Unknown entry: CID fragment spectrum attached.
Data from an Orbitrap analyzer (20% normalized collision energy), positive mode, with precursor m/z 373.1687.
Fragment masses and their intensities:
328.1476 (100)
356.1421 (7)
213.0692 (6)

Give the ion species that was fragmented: [M+H]+. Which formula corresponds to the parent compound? C19H24N4O2S. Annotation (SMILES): CC(c1ccccc1)C(NC(=O)c1csc(N2CCCCC2)n1)C(N)=O.
